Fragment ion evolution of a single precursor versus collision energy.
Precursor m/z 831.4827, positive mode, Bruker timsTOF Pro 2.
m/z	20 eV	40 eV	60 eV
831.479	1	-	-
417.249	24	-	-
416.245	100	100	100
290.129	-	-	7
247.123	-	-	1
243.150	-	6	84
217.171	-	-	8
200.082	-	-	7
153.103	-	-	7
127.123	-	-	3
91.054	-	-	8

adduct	[2M+H]+
fragments	416.245 C25H30N5O+, 243.150 C15H19N2O+
formula	C25H29N5O
smiles	Cn1cc(NC(=O)N2CCC3(CCN(Cc4ccccc4)C3)C2)c(-c2ccccc2)n1
